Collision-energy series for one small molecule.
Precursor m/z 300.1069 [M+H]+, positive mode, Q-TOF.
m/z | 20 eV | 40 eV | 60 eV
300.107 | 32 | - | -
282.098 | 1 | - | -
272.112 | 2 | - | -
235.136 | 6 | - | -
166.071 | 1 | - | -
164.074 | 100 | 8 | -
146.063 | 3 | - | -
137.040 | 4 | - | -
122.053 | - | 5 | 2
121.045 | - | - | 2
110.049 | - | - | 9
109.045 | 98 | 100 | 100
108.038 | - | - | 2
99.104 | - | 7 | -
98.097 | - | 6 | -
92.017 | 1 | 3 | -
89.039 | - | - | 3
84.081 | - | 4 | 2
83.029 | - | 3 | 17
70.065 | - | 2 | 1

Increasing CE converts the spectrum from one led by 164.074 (C6H14NO2S+) to one led by 109.045 (C7H6F+).
Fragments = 164.074 C6H14NO2S+, 109.045 C7H6F+
Formula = C14H18FNO3S
Smiles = CC1(C)CN(C(=O)Cc2ccccc2F)CCS1(=O)=O
